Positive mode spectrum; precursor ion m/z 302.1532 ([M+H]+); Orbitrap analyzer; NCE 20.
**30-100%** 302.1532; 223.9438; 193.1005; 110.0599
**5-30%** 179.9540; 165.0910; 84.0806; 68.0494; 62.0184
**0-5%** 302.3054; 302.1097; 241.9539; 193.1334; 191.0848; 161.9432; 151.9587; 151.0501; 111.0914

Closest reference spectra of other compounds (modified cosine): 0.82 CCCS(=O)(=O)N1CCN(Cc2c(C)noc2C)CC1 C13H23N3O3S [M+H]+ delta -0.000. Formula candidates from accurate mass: C13H23N3O3S (-0.3 ppm), C11H17F2N7O (-1.1 ppm), C11H25FNO5P (+1.6 ppm), C14H16FN7 (+2.7 ppm), C15H24ClNO3 (+4.8 ppm); 15 CHNOPSFCl formulas within 5 ppm. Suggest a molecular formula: C13H23N3O3S. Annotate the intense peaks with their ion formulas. 193.1334 C11H17N2O+, 193.1005 C7H17N2O2S+, 110.0599 C6H8NO+, 84.0806 C5H10N+, 68.0494 C4H6N+. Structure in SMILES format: Cc1noc(C)c1CN1CCCC(N(C)S(C)(=O)=O)C1.
